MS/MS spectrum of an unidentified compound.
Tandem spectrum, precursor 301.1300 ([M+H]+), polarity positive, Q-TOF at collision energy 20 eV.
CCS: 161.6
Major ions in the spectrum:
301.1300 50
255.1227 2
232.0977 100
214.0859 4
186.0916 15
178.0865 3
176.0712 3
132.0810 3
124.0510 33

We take [M+H]+, so the intact neutral weighs 301.1300 - 1.0073 = 300.1227 Da.
Mass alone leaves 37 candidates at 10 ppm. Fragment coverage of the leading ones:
C15H16N4O3 +1.6 ppm, 100%
C12H17FN4O4 -2.2 ppm, 91%
C10H17ClN8O +4.5 ppm, 99%
C9H17N8O2P +5.0 ppm, 100%
C13H13FN8 -6.7 ppm, 97%
Parsimony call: C15H16N4O3 (+1.6 ppm, RDBE 10) beats C9H17N8O2P, which covers the fragments equally but needs more heteroatom kinds.
Explained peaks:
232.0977 C13H14NO3+, loss of C2H3N3
214.0859 C13H12NO2+, loss of C2H5N3O
186.0916 C12H12NO+, loss of C3H5N3O2
132.0810 C9H10N+, loss of C6H7N3O3
124.0510 C5H6N3O+, loss of C10H11NO2
The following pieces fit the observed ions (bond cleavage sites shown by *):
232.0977 *CCC(=O)N1Cc2ccccc2C(C(=O)O)C1
214.0859 *CCC(=O)N1Cc2ccccc2C(C(*)=O)C1
186.0916 *CCC(=O)N1Cc2ccccc2C(*)C1
132.0810 *C1CN(*)Cc2ccccc21
Answer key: 2-[3-(1H-1,2,4-triazol-1-yl)propanoyl]-1,2,3,4-tetrahydroisoquinoline-4-carboxylic acid (C15H16N4O3); SMILES n1(CCC(=O)N2Cc3ccccc3C(C(=O)O)C2)cncn1
